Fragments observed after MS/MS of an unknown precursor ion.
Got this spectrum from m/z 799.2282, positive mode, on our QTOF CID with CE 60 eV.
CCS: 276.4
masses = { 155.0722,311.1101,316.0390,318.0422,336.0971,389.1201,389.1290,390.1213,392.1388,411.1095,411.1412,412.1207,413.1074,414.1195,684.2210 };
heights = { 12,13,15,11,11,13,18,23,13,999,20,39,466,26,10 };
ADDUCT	[2M+Na]+
NEUTRAL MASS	388.1190
FORMULA	C20H21ClN2O4
SMILES	CCN(CC)C(=O)c1ccc(NC(=O)c2cccc3c2OCCO3)cc1Cl
